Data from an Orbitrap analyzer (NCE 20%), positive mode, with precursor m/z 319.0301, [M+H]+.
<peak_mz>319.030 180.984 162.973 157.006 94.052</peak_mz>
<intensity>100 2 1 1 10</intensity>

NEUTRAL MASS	318.0230
FORMULA	C15H11ClN2O2S
FRAGMENTS	94.052 C5H6N2+
SMILES	c1cncc(NS(=O)(=O)c2ccc(Cl)c3ccccc23)c1
